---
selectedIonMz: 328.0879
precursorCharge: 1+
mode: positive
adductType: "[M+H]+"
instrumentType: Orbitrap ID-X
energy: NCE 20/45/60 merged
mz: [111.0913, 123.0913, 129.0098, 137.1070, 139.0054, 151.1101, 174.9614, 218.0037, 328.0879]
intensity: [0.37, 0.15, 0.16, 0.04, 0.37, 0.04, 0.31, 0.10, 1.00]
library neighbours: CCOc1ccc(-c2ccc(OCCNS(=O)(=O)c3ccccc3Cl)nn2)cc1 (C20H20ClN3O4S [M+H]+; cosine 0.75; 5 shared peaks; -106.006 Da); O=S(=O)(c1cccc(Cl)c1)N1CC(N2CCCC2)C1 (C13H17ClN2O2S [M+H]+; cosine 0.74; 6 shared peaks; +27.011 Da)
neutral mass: 327.0808
formula: C14H18ClN3O2S
fragments: 218.0037 C8H9ClNO2S+; 174.9614 C6H4ClO2S+; 151.1101 C8H13N3+; 123.0913 C7H11N2+; 111.0913 C6H11N2+
groups: sulfonamide; benzene ring; pyrazole; aryl chloride
smiles: Cc1nn(CCNS(=O)(=O)c2ccc(Cl)cc2)c(C)c1C
